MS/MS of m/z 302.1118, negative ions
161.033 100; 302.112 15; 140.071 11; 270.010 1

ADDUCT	[M-H]-
CANDIDATE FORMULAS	C18H19ClFN (+0.2 ppm), C13H16F3N3O2 (-1.3 ppm), C9H23FN3O3PS (+3.0 ppm); 16 CHNOPSFCl formulas within 5 ppm
FORMULA	C13H16F3N3O2
RDBE	6
SMILES	O=C(Nc1ccc(C(F)(F)F)nc1)NC1(CO)CCCC1
INSTRUMENT	Orbitrap ID-X
COLLISION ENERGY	NCE 15%
